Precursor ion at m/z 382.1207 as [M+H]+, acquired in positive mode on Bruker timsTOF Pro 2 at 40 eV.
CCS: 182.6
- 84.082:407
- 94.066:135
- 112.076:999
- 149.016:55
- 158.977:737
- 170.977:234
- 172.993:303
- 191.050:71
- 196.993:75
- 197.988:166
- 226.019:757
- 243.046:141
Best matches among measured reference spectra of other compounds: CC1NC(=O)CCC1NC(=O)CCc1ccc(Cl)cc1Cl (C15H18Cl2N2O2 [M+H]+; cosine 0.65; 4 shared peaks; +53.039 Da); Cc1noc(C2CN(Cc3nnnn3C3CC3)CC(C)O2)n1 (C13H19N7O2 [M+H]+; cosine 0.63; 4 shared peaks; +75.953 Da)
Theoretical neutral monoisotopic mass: 381.1123
Which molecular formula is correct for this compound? C17H21Cl2N5O
Can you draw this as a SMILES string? O=C(NCc1cn(CCc2cc(Cl)ccc2Cl)nn1)C1CCNCC1
Name: N-({1-[2-(2,5-dichlorophenyl)ethyl]-1H-1,2,3-triazol-4-yl}methyl)piperidine-4-carboxamide
